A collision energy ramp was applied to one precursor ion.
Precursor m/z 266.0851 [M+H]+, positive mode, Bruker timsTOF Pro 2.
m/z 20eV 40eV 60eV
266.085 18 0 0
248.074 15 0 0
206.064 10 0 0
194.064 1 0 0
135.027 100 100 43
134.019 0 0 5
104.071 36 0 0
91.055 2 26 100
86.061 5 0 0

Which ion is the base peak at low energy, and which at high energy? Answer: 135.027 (C8H7S+) and 91.055 (C7H7+), respectively.
1. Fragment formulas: 248.074 C13H14NO2S+, 135.027 C8H7S+, 104.071 C4H10NO2+, 91.055 C7H7+
2. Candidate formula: C13H15NO3S
3. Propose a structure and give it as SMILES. CN(CCC(=O)O)C(=O)C1CSc2ccccc21
